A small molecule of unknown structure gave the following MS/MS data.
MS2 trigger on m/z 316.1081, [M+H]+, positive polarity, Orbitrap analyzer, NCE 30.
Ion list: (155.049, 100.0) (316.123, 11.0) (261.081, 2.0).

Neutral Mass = 315.1008
Precursor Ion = C19H14N3O2+
Fragments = 155.049 C11H7O+
Formula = C19H13N3O2
Rdbe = 15
Groups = amide; benzene ring
Smiles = O=C(Nc1nnc(-c2ccccc2)o1)c1ccc2ccccc2c1
